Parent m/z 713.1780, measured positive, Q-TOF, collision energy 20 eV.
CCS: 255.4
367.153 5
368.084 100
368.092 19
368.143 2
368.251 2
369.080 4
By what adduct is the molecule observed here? [2M+Na]+
What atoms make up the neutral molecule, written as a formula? C14H17F2N3O3S
